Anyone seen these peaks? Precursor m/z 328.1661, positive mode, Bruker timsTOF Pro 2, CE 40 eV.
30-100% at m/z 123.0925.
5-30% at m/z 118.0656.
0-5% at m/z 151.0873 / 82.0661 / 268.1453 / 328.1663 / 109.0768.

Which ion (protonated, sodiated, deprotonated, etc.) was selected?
[M+H]+
Proposed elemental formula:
C18H21N3O3
Determine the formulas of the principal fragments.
151.0873 C8H11N2O+, 123.0925 C7H11N2+, 118.0656 C8H8N+
Elucidated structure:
Cc1nn(C)c(C)c1CC(=O)N1CC(CC(=O)O)c2ccccc21
